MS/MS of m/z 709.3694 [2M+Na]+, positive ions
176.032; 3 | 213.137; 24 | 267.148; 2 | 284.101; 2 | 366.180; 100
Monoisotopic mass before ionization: 343.1896. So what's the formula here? C19H25N3O3. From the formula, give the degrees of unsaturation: 9. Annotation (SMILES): Cc1ccc(N(C(=O)CCN2C(=O)CCC2=O)C2CCCCC2)nc1. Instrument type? Bruker timsTOF Pro 2. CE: 60 eV. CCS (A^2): 268.6.
